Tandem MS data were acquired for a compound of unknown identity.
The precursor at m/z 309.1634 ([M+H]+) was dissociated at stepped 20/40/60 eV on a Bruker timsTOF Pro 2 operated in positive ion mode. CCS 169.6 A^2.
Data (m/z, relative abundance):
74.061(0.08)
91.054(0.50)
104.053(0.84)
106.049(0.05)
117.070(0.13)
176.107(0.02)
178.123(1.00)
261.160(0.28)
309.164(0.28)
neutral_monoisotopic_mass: 308.1558. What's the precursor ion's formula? C16H25N2O2S+. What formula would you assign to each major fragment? 261.160 C15H21N2O2+; 178.123 C11H16NO+; 117.070 C9H9+; 104.053 C4H10NS+; 91.054 C7H7+; 74.061 C3H8NO+. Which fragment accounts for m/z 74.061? C3H8NO+. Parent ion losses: CH4S (methanethiol) to 261.160. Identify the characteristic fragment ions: 91.054 = benzyl/tropylium. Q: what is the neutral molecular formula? C16H24N2O2S. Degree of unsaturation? 6. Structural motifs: amide; primary amine; thioether; benzene ring; morpholine. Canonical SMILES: c1(CC2CN(C(=O)C(N)CCSC)CCO2)ccccc1.
